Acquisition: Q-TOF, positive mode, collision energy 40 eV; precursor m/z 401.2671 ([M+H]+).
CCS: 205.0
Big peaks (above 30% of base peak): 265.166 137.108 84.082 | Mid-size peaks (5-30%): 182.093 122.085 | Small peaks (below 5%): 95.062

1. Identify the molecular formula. C21H32N6O2
2. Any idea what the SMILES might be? CC(C)(C)c1n[nH]cc1CN1CCCC(n2ncc(N3CCOCC3)cc2=O)C1
